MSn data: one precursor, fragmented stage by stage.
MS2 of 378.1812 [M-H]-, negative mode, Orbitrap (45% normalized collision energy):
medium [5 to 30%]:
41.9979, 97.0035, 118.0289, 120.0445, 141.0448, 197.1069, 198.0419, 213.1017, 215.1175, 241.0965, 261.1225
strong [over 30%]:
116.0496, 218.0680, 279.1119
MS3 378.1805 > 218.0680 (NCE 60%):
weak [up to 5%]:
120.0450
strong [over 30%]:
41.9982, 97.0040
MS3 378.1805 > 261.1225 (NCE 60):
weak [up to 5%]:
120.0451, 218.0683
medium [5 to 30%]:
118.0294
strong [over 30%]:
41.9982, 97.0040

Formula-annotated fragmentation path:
C22H24N3O3- -(C11H14N)-> C11H10N2O3-
C22H24N3O3- -(C8H7N)-> C14H17N2O3-
{"formula": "C22H25N3O3", "smiles": "COc1ccc(CNC(=O)C(NC(=O)c2cc3ccccc3[nH]2)C(C)C)cc1", "name": "EiM08-08769"}
